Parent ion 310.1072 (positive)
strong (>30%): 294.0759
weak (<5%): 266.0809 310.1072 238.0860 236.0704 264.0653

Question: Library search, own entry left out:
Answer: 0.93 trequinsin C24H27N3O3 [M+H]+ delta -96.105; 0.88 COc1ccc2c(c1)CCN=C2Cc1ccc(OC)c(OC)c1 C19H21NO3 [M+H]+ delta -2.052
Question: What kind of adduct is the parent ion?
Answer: [M+H]+
Question: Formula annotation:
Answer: C18H15NO4
Question: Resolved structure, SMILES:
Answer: c1cc2c(cc1-c1cc(=O)c3cccc(OC)c3n1C)OCO2
Question: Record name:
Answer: 2-(1,3-benzodioxol-5-yl)-8-methoxy-1-methyl-4(1H)-quinolinone
Question: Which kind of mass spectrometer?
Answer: Orbitrap ID-X
Question: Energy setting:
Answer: NCE 60%
